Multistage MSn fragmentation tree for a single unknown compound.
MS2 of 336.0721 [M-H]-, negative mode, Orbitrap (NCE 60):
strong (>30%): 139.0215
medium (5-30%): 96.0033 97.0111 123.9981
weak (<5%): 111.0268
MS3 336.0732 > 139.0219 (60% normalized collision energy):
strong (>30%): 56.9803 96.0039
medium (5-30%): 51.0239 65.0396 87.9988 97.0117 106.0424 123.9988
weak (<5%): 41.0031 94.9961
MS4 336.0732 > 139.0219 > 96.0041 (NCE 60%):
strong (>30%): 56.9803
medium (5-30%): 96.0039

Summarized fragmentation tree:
C16H18NO3S2- -(C9H11NO2S)-> C7H7OS- -(C2H3O)-> C5H4S-
FORMULA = C16H19NO3S2
SMILES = CC(=O)c1ccc(CCNS(=O)(=O)CCc2ccccc2)s1
